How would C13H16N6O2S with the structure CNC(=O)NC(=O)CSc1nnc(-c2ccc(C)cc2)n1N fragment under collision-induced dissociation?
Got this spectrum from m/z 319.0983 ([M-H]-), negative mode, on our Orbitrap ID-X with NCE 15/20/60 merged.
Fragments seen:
**above 30% of base peak** 173.0823,262.0756 [C11H12N5OS-]
**5-30%** 41.9980 [CNO-],57.9751 [CNS-],172.0745,189.0356 [C9H7N3S-],204.0465 [C9H8N4S-],205.0543 [C9H9N4S-],245.0491 [C11H9N4OS-]
**below 5%** 72.9747 [C2HOS-],87.9856 [C2H2NOS-],161.0296,190.0435 [C9H8N3S-],199.0615,244.0650 [C11H10N5S-],319.0977 [C13H15N6O2S-]
